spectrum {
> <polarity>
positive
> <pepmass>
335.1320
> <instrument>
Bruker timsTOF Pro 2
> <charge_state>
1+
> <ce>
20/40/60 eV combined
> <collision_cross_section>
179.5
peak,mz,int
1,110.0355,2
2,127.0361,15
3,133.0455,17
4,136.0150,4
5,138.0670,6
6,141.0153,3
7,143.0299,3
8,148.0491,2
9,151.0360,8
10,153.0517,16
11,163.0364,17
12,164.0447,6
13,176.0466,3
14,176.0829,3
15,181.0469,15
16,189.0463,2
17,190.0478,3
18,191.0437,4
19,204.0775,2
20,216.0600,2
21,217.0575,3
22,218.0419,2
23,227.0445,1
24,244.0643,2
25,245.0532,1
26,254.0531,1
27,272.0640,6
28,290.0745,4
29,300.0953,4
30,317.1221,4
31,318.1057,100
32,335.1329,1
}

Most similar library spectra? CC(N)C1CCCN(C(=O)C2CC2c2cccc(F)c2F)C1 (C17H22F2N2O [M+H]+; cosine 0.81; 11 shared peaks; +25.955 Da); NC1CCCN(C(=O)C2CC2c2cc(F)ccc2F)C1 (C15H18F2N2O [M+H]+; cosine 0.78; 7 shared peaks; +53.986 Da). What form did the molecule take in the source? [M+H]+. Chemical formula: C16H16F2N4O2. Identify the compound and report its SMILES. CCn1cc(NC(=O)C2CC2c2ccc(F)cc2F)c(C(N)=O)n1.
